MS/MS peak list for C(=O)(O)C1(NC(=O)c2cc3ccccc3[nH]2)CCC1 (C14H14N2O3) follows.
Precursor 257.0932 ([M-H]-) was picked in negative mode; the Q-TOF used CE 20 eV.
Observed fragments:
M/Z	Relative intensity %
116.050	28
159.056	5
185.072	54
213.103	100
229.061	2
257.093	47
CCS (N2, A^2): 160.4
